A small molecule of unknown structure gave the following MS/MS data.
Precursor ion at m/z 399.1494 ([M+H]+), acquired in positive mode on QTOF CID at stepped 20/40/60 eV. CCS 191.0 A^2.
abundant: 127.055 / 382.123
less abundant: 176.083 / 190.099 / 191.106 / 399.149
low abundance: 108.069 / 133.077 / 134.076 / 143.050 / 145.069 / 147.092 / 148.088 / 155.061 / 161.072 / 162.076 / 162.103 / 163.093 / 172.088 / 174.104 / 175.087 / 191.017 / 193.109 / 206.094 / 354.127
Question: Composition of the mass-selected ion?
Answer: C20H23N4O3S+
Question: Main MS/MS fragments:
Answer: 382.123 C20H20N3O3S+; 176.083 C9H10N3O+; 127.055 C10H7+
Question: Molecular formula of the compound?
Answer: C20H22N4O3S
Question: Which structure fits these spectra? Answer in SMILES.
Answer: Cn1cc(C(N)=O)c(C2CCCN(S(=O)(=O)c3cccc4ccccc34)C2)n1
Question: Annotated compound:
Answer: 1-methyl-3-[1-(naphthalene-1-sulfonyl)piperidin-3-yl]-1H-pyrazole-4-carboxamide
